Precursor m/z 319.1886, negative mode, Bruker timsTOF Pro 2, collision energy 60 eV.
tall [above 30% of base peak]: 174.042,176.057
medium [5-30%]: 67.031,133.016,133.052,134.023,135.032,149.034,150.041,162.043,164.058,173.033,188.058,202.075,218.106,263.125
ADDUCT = [M-H]-
FORMULA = C15H24N6O2
RDBE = 7
SMILES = CC(C)(C)n1ncc2c(=O)[nH]c(N3CCN(CCO)CC3)nc21
